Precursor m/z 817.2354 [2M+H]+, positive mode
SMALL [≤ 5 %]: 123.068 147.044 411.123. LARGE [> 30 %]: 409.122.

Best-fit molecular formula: C22H20N2O4S. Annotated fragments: 409.122 C22H21N2O4S+. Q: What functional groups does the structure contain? amide, aniline nitrogen, sulfonamide, benzene ring. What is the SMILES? CN(c1ccccc1)S(=O)(=O)c1cccc(NC(=O)c2ccc3c(c2)CCO3)c1. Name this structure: N-{3-[methyl(phenyl)sulfamoyl]phenyl}-2,3-dihydro-1-benzofuran-5-carboxamide. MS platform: Bruker timsTOF Pro 2. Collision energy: 20 eV. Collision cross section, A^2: 269.1.
